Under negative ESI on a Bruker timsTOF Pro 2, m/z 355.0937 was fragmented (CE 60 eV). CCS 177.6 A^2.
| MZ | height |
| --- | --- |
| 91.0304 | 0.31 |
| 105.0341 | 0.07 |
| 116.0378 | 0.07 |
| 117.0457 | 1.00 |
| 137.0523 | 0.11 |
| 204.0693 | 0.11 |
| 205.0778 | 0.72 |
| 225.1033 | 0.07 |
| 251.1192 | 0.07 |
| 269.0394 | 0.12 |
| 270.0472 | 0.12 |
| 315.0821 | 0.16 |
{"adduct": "[M-H]-", "neutral_mass": "356.1006", "candidate_formulas": "C16H18F2N2O3S (+1.0 ppm), C21H15F3O2 (-4.0 ppm), C12H19F6O3P (+9.5 ppm); 113 CHNOPSFCl formulas within 10 ppm", "formula": "C16H18F2N2O3S", "fragments": "315.0821 C16H15N2O3S-, 270.0472 C14H10N2O2S-, 269.0394 C14H9N2O2S-, 137.0523 C7H6FN2-, 117.0457 C7H5N2-, 116.0378 C7H4N2-, 105.0341 C7H5O-, 91.0304 C5H3N2-", "smiles": "CCOCc1cccc(S(=O)(=O)Nc2cccc(C(C)(F)F)n2)c1"}
